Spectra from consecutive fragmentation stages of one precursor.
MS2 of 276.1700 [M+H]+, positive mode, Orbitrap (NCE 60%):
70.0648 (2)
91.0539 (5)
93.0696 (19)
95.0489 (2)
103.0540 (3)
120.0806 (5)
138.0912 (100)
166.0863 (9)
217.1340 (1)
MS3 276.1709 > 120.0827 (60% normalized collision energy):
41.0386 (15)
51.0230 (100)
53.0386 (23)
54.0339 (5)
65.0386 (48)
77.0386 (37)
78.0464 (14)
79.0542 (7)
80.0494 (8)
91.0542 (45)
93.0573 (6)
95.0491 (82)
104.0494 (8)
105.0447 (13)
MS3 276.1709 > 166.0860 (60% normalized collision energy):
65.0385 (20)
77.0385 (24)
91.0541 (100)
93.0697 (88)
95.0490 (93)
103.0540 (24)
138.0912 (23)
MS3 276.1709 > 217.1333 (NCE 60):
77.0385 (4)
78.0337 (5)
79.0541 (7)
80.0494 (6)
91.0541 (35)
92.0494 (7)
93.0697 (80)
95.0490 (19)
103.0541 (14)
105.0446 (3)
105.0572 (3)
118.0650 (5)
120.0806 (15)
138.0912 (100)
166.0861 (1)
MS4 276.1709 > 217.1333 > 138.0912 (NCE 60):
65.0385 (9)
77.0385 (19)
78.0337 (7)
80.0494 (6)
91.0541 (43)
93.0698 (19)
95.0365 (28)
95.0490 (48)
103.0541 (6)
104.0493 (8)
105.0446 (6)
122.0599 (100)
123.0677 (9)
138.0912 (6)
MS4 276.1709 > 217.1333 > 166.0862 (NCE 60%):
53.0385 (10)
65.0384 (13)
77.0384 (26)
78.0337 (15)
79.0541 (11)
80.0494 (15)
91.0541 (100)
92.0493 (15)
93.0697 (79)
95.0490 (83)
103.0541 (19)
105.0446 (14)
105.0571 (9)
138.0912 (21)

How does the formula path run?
C15H22N3O2+ -(C2H5NO)-> C13H17N2O+
{"formula": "C15H21N3O2", "smiles": "CNC(=O)C1CCCN1C(=O)c1ccc(C(C)C)cn1"}
